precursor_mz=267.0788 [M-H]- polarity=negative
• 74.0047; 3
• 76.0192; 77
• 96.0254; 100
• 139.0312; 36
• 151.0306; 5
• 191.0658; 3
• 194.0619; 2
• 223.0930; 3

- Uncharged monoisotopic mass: 268.0859
- Candidate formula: C12H13FN2O4
- Which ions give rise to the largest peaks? 139.0312 C6H4FN2O-, 96.0254 C5H3FN-, 76.0192 C5H2N-
- Predicted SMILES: COC1(C(=O)O)CCN(C(=O)c2ccc(F)cn2)C1
- Instrument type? Bruker timsTOF Pro 2
- CE: 40 eV
- CCS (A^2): 160.8
